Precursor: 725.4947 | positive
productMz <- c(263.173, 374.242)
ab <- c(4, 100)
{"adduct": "[2M+Na]+", "formula": "C19H33N3O3", "rdbe": "5", "groups": "amide; urea; piperidine; morpholine", "smiles": "CC1COC(C)(C)CN1C(=O)C1CCCN(C(=O)NC2CCCC2)C1", "instrument": "Bruker timsTOF Pro 2", "collision_energy": "60 eV", "ccs": "272.6"}
